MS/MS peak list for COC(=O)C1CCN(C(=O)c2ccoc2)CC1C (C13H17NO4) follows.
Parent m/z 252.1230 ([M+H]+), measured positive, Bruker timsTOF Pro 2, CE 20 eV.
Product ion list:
# Ion m/z	RA	annotation
95.0137	999	C5H3O2+
156.1032	63	C8H14NO2+
192.1029	352	C11H14NO2+
220.0977	157	C12H14NO3+
252.1242	935	C13H18NO4+
